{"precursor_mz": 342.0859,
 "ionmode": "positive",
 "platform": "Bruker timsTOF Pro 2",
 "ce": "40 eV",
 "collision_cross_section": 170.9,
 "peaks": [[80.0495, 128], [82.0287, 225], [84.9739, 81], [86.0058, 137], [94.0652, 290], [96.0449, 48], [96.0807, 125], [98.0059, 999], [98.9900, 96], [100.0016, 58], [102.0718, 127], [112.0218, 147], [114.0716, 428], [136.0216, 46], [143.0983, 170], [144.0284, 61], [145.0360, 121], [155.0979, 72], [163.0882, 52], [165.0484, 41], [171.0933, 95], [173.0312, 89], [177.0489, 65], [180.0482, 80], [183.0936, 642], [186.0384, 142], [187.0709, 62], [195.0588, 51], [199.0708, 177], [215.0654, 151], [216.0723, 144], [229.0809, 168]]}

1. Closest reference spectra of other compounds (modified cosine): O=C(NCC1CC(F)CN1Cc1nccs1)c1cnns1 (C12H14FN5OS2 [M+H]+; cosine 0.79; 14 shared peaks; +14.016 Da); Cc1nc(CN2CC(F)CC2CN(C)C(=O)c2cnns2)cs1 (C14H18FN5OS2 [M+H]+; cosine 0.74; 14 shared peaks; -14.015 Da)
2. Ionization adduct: [M+H]+
3. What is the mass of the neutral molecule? 341.0780
4. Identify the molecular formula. C13H16FN5OS2
5. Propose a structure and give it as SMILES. n1ccsc1CN1CC(F)CC1CN(C)C(=O)c1cnns1
